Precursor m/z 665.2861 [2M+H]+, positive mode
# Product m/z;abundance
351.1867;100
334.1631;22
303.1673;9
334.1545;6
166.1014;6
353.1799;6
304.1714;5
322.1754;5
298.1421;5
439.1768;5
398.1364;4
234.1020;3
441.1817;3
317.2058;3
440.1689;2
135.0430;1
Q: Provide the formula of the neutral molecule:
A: C15H17FN6O2
Q: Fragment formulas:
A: 166.1014 C10H13FN+
Q: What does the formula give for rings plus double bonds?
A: 10
Q: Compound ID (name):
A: 1-[4-(2-fluoro-3-methylbenzoyl)piperazin-1-yl]-2-(1H-1,2,3,4-tetrazol-1-yl)ethan-1-one
Q: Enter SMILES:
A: Cc1cccc(C(=O)N2CCN(C(=O)Cn3cnnn3)CC2)c1F
Q: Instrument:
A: Bruker timsTOF Pro 2
Q: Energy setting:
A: 20/40/60 eV combined
Q: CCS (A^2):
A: 248.6
